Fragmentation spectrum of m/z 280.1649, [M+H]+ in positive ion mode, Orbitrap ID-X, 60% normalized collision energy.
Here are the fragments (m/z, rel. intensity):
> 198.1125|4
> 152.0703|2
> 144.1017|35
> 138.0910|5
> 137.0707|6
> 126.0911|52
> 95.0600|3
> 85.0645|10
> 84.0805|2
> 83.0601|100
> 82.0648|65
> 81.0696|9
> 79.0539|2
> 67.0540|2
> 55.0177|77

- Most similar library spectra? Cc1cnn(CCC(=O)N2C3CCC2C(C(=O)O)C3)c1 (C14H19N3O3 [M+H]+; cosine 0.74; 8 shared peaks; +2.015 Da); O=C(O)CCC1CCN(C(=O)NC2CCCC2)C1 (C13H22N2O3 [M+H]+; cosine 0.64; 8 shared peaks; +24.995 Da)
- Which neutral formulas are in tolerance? C9H22ClN7O (+0.7 ppm), C12H23F2N3S (-1.6 ppm), C14H21N3O3 (-2.4 ppm); 5 CHNOPSFCl formulas within 5 ppm
- Suggest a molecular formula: C14H21N3O3
- Inferred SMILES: Cc1cnn(CCC(=O)N2CCC(CC(=O)O)CC2)c1
